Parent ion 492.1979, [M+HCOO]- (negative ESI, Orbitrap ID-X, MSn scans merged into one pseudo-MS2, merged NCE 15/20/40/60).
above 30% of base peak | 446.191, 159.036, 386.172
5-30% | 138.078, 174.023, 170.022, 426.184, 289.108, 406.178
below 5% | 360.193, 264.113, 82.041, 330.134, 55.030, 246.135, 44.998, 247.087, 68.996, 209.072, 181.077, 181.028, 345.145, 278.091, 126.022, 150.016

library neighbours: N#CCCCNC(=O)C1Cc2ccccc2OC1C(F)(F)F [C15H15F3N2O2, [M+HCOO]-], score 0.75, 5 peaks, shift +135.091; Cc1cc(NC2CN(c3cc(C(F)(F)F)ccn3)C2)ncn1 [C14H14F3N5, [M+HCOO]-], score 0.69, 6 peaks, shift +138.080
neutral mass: 447.1994
candidate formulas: C21H24F3N7O (+0.6 ppm), C18H37Cl2FN3O2P (+2.8 ppm), C22H35ClFNO3S (-3.0 ppm), C17H32F3N3O5S (-4.0 ppm), C14H35FN7O2PS2 (-4.1 ppm); 78 CHNOPSFCl formulas within 5 ppm
formula: C21H24F3N7O
smiles: CNc1nc(C)nc(NC2CCCC(C(=O)NCc3ccc(C#N)cc3C(F)(F)F)C2)n1
